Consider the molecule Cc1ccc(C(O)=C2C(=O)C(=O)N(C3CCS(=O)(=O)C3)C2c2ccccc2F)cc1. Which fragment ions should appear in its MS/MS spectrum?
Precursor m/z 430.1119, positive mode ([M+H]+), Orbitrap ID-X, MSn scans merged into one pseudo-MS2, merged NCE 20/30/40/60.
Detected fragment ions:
65.0385|57%  91.0541|81% [C7H7+]
109.0647|15%  119.0490|100% [C8H7O+]
125.0396|6%  178.0777|5%
179.0855|11%  183.0605|32%
184.0683|26%  193.0296|6%
199.0918|45% [C14H12F+]  267.0814|52% [C17H12FO2+]
